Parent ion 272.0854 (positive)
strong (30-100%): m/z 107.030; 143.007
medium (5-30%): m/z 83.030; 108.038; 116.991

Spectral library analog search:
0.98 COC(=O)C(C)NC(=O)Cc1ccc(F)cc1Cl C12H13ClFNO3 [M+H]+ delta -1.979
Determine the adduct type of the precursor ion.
[M+H]+
Write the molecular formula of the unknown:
C13H15ClFNO2
Functional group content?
carboxylic acid, tertiary amine, benzene ring, piperidine, aryl fluoride, aryl chloride
In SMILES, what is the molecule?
O=C(O)C1CCCCN1Cc1ccc(Cl)cc1F
Compound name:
1-[(4-chloro-2-fluorophenyl)methyl]piperidine-2-carboxylic acid
MS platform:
Bruker timsTOF Pro 2
Which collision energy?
60 eV
CCS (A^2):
157.9
